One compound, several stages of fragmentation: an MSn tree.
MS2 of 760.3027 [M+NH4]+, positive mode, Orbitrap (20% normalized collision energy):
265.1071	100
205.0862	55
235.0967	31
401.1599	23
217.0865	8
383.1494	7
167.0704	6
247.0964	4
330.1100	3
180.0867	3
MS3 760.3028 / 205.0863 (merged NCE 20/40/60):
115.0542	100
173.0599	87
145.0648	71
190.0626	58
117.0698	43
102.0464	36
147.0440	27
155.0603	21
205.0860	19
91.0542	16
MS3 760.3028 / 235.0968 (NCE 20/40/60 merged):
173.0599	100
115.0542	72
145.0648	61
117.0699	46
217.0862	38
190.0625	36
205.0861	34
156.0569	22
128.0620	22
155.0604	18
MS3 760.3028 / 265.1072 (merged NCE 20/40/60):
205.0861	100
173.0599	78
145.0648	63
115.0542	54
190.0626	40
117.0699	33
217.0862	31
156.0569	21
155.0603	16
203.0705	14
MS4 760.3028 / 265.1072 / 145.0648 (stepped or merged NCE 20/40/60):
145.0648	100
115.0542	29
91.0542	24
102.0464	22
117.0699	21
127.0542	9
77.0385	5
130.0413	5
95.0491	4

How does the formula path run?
C34H50NO18+, minus C22H37NO15 gives C12H13O3+
C34H50NO18+, minus C21H35NO14 gives C13H15O4+
C34H50NO18+, minus C20H33NO13 gives C14H17O5+, minus C4H8O4 gives C10H9O+
- What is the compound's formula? C34H46O18
- Is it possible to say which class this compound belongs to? Lignan glycosides
- Deduced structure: C1(O)C(Oc2c(OC)cc(C3OCC4C(c5cc(OC)c(OC6OC(CO)C(O)C(O)C6O)c(OC)c5)OCC34)cc2OC)OC(CO)C(O)C1O
- Identify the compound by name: Liriodendrin
